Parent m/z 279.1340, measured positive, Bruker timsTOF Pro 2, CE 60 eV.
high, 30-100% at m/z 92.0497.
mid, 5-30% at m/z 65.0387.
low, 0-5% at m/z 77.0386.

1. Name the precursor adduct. [M+H]+
2. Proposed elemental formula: C14H18N2O4
3. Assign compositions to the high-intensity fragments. 92.0497 C6H6N+; 65.0387 C5H5+
4. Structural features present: carboxylic acid, amide, pyridine
5. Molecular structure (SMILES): Cc1cccc(C(=O)NCC2(C(=O)O)CCOCC2)n1
6. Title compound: 4-{[(6-methylpyridin-2-yl)formamido]methyl}oxane-4-carboxylic acid
